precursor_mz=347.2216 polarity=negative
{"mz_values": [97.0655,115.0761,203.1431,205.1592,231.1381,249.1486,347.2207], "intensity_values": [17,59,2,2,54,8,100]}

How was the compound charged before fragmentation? [M-H]-
Which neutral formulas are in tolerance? C22H33FS (+0.5 ppm), C19H34F2OS (-2.8 ppm), C21H32O4 (-3.4 ppm), C17H28N6O2 (+4.3 ppm); 8 CHNOPSFCl formulas within 5 ppm
Determine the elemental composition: C21H32O4
What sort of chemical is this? Prenol lipids / Sesquiterpenoids
Annotation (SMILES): C=C(C(=O)O)C1CC(OC(=O)CC(C)CC)C2(C)CCCC(=C)C2C1
Instrument: Orbitrap ID-X
Energy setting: stepped or merged NCE 20/30/60
